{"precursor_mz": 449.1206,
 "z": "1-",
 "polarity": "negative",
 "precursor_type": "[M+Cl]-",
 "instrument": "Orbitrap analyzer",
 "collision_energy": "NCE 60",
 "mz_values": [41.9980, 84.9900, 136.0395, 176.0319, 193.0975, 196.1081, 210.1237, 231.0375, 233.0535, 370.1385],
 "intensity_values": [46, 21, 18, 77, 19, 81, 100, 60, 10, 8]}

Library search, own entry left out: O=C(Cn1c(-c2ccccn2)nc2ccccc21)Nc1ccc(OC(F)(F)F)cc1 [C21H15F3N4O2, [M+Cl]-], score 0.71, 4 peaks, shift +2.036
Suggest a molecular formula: C18H21F3N4O4
What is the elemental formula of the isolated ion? C18H21ClF3N4O4-
Major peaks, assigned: 193.0975 C10H13N2O2-, 84.9900 CF3O-, 41.9980 CNO-
Marker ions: 41.9980 = cyanate
Best-matching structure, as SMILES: CCN1CCC2(CC1)NC(=O)N(CC(=O)Nc1ccc(OC(F)(F)F)cc1)C2=O
